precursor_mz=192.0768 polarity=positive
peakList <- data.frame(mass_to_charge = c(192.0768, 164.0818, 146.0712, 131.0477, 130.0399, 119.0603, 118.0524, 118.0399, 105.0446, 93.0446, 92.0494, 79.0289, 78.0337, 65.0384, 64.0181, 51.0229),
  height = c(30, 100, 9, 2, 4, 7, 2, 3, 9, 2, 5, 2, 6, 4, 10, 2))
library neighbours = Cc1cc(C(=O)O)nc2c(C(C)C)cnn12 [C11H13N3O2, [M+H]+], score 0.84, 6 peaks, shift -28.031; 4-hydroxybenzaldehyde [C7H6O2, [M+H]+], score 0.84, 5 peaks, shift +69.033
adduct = [M+H]+
formula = C9H9N3O2
smiles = Cc1nn(C)c2nc(C(=O)O)ccc12
instrument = Orbitrap ID-X, MSn scans merged into one pseudo-MS2
collision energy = merged NCE 20/30/40/60
